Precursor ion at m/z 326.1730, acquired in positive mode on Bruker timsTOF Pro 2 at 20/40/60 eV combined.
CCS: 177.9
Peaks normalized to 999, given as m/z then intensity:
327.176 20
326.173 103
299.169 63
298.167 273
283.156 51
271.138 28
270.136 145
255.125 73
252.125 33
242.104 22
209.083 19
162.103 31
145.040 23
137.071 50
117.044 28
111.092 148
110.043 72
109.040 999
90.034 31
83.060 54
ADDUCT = [M+H]+
FORMULA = C16H19N7O
SMILES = CCn1nc(C)cc1C(=O)Nc1cccc(-c2nnnn2CC)c1
